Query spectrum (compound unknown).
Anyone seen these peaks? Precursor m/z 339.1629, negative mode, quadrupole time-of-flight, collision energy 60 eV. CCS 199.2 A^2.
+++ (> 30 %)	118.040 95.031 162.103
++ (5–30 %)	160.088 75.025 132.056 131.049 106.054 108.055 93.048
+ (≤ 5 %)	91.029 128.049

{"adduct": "[M-H]-", "formula": "C19H21FN4O", "smiles": "c1(C2CC2NC(=O)Nc2cccnc2N2CCCC2)cccc(F)c1"}
